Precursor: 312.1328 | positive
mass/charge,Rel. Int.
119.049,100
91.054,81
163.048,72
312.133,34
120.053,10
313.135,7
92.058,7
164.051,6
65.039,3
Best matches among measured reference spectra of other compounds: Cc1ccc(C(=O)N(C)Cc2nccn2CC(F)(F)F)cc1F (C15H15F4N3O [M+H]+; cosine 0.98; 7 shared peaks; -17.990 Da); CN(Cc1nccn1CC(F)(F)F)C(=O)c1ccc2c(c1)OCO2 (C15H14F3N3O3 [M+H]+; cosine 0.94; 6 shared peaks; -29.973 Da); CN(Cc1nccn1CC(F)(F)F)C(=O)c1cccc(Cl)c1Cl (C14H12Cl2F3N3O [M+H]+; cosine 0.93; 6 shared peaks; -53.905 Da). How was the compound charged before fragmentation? [M+H]+. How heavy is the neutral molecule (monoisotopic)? 311.1245. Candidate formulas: C15H16F3N3O (+3.1 ppm), C13H13N9O (+3.9 ppm), C9H18FN5O6 (+4.5 ppm), C17H17N3O3 (-4.7 ppm), C9H19ClFN7O2 (-5.6 ppm); 36 CHNOPSFCl formulas within 10 ppm. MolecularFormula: C15H16F3N3O. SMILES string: Cc1cccc(C(=O)N(C)Cc2nccn2CC(F)(F)F)c1. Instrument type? Bruker timsTOF Pro 2. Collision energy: stepped 20/40/60 eV. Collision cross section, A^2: 169.2.
